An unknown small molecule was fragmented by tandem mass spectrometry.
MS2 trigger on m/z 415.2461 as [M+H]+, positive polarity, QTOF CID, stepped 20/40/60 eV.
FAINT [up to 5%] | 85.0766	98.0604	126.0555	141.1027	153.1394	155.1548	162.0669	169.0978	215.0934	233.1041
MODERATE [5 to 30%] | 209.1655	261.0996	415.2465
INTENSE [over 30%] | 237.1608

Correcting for [M+H]+, the parent compound comes out at 415.2461 - 1.0073 = 414.2388 Da.
Exam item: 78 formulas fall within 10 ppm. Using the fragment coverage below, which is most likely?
C21H30N6O3 +2.1 ppm, 100%
C21H38N2O2S2 +3.3 ppm, 100%
C16H31ClN10O +4.2 ppm, 98%
C15H31N10O2P +4.6 ppm, 98%
Parsimony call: C21H30N6O3 (+2.1 ppm, RDBE 10) beats C21H38N2O2S2, which covers the fragments equally but needs more heteroatom kinds.
The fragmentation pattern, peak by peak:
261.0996 C12H13N4O3+, loss of C9H18N2
237.1608 C13H21N2O2+, loss of C8H10N4O
215.0934 C11H11N4O+, loss of C10H20N2O2
209.1655 C12H21N2O+, loss of C9H10N4O2
169.0978 C8H13N2O2+, loss of C13H18N4O
155.1548 C9H19N2+, loss of C12H12N4O3
126.0555 C6H8NO2+, loss of C15H23N5O
Likely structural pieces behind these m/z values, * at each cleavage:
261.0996 *C(=O)CCC(=O)Nc1ccc2c(n1)n(C)c(=O)n2C
237.1608 *C(=O)CCC(=O)N1CCN(C2CCCC2)CC1
209.1655 *CCC(=O)N1CCN(C2CCCC2)CC1
169.0978 *C(=O)CCC(=O)N1CCN(*)CC1
The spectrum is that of 4-(4-cyclopentylpiperazin-1-yl)-N-{1,3-dimethyl-2-oxo-1H,2H,3H-imidazo[4,5-b]pyridin-5-yl}-4-oxobutanamide, C21H30N6O3, SMILES Cn1c(=O)n(C)c2nc(NC(=O)CCC(=O)N3CCN(C4CCCC4)CC3)ccc21.
